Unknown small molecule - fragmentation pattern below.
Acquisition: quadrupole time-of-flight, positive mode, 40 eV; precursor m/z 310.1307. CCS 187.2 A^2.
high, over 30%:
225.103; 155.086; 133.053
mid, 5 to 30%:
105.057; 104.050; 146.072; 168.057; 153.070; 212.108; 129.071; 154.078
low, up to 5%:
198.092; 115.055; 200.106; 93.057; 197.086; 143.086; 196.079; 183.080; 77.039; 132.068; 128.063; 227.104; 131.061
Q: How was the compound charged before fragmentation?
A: [M+H]+
Q: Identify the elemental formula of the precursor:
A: C16H16N5O2+
Q: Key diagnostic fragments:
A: 77.039 = phenyl
Q: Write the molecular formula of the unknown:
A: C16H15N5O2
Q: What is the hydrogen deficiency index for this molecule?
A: 12
Q: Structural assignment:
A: Cc1cccc(Oc2ccc(NC(=O)Cn3cnnn3)cc2)c1
